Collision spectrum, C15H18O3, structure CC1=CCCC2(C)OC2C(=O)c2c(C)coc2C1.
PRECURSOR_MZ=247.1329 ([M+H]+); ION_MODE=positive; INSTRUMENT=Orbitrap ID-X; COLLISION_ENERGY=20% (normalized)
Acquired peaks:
strong at m/z 139.0389	123.0439.
medium at m/z 247.1333 [C15H19O3+]	229.1229 [C15H17O2+]	211.1123 [C15H15O+]	201.1277 [C14H17O+]	107.0853	81.0696.
weak at m/z 159.0806	153.0546	137.0596	121.0283.
